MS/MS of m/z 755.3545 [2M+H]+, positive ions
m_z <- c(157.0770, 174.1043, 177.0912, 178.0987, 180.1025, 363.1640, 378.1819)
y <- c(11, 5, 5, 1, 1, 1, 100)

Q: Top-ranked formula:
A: C22H23N3O3
Q: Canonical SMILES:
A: COc1ccc(OC)c(C2CC2C(=O)NCc2ncc(-c3ccccc3)[nH]2)c1
Q: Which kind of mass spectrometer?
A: Bruker timsTOF Pro 2
Q: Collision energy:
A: stepped 20/40/60 eV
Q: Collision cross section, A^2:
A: 264.2
